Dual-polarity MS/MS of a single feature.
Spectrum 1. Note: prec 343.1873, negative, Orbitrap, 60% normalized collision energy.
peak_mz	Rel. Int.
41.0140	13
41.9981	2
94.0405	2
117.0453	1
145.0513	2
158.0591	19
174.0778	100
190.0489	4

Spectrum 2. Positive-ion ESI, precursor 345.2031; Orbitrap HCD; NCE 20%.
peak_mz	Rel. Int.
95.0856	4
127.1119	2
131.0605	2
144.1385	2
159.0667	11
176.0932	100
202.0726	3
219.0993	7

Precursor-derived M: 344.1946 from 343.1873 as [M-H]-, 344.1958 from 345.2031 as [M+H]+.
Formula	C17H24N6O2
Fragments	from the [M-H]- precursor, 190.0489 C8H6N4O2-; 174.0778 C8H8N5-; 158.0591 C8H6N4-; 41.0140 CHN2-
Smiles	COCCC1(NC(=O)NCc2nc(-c3ccccn3)n[nH]2)CCCC1
